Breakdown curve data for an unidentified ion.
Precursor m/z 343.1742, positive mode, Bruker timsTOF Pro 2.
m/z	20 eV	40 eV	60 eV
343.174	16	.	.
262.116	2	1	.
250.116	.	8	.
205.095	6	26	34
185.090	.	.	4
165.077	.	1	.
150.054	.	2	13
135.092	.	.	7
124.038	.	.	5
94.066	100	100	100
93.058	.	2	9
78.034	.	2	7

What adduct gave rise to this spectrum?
[M+H]+
Elemental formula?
C16H21F3N4O
Give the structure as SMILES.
Cc1nn(CC(F)(F)F)c(C)c1C(C)C(=O)NCc1ccn(C)c1
